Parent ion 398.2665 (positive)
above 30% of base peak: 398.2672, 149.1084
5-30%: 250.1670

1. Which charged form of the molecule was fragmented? [M+H]+
2. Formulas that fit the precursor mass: C21H31N7O (+0.5 ppm), C23H40ClNS (+5.6 ppm), C13H32FN9O4 (+7.8 ppm); 36 CHNOPSFCl formulas within 10 ppm
3. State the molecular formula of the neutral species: C21H31N7O
4. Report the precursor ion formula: C21H32N7O+
5. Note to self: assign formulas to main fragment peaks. 250.1670 C12H20N5O+, 149.1084 C9H13N2+
6. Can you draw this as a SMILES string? n1c(C(=O)NC)nc(N2CCC(NCc3nc4c(n3C)CCCC4)C2)c(C)c1C
7. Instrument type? Bruker timsTOF Pro 2
8. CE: stepped 20/40/60 eV
9. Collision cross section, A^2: 198.4
